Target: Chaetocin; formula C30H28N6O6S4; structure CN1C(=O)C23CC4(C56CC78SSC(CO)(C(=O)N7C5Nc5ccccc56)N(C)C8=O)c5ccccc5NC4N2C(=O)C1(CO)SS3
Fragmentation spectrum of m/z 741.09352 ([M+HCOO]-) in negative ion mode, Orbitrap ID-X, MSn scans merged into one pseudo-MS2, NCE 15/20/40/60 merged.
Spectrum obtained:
m/z (Th): 252.07793 265.08585 254.09353 282.08865 284.05022 266.09364 243.09280 154.05326 116.05026 631.14694 230.08481 218.05696
Intensity: 100 45 33 30 26 24 23 22 16 15 14 14
annotation: - - [C14H12N3O2-] - - [C15H12N3O2-] [C17H11N2-] - - [C30H27N6O6S2-] - -
